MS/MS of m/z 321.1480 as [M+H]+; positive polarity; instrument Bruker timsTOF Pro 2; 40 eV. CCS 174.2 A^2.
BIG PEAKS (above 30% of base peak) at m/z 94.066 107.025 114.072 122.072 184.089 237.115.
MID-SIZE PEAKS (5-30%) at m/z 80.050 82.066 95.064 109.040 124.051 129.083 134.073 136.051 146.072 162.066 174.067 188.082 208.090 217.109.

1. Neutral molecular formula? C14H17FN6O2
2. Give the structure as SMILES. c1nnccc1C(=O)NCC1CC(F)CN1Cc1noc(C)n1
3. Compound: N-{[(2S,4S)-4-fluoro-1-[(5-methyl-1,2,4-oxadiazol-3-yl)methyl]pyrrolidin-2-yl]methyl}pyridazine-4-carboxamide
